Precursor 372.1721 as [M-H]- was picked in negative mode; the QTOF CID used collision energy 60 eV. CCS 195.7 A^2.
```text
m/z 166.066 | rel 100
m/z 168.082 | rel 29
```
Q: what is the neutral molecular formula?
C23H23N3O2
Formula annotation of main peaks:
168.082 C12H10N-; 166.066 C12H8N-
Structural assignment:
c1(-c2ccccc2NC(=O)CNc2cccc(C(=O)N(C)C)c2)ccccc1
